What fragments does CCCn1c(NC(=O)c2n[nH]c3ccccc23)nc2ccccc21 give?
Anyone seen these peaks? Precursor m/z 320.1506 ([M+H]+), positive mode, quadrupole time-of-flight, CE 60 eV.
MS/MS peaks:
**high [above 30% of base peak]** 145.040 [C8H5N2O+], 90.034, 117.045 [C7H5N2+], 134.072 [C7H8N3+]
**mid [5-30%]** 160.051 [C8H6N3O+], 89.039, 92.049, 119.061 [C7H7N2+]
CCS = 175.7
